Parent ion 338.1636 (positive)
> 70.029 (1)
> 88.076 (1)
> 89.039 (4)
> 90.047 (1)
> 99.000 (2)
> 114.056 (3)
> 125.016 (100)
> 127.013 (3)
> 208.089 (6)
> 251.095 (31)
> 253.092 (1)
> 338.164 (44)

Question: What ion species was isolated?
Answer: [M+H]+
Question: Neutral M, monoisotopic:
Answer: 337.1557
Question: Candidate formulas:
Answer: C17H24ClN3O2 (+1.8 ppm), C14H24FNO7 (+7.8 ppm), C12H22ClF2N7 (-8.9 ppm), C10H23N7O4S (+9.2 ppm); 38 CHNOPSFCl formulas within 10 ppm
Question: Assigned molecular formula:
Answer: C17H24ClN3O2
Question: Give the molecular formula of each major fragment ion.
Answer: 251.095 C13H16ClN2O+; 208.089 C12H15ClN+; 125.016 C7H6Cl+; 114.056 C5H8NO2+; 89.039 C7H5+
Question: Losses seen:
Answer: C4H9NO (morpholine) to 251.095
Question: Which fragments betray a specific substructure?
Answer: 125.016 = chlorobenzyl
Question: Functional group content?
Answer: tertiary amine; urea; benzene ring; piperidine; morpholine; aryl chloride
Question: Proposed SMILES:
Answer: c1cc(CN2CCC(NC(=O)N3CCOCC3)CC2)ccc1Cl
Question: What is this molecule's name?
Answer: N-{1-[(4-chlorophenyl)methyl]piperidin-4-yl}morpholine-4-carboxamide
Question: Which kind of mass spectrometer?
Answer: Bruker timsTOF Pro 2
Question: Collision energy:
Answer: 20/40/60 eV combined
Question: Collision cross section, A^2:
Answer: 183.5
